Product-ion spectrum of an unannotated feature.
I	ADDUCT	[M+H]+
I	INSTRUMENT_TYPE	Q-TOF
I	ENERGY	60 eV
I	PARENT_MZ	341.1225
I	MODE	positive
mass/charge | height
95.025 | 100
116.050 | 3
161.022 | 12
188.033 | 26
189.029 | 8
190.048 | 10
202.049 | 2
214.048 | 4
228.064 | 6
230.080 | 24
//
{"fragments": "230.080 C11H11F3NO+; 188.033 C8H5F3NO+; 161.022 C7H4F3O+", "formula": "C15H15F3N4O2", "rdbe": "9", "groups": "amide; aniline nitrogen; benzene ring; pyrrolidine; pyrazole; trifluoromethyl", "smiles": "O=C(NC1CCN(c2cccc(OC(F)(F)F)c2)C1)c1cn[nH]c1"}
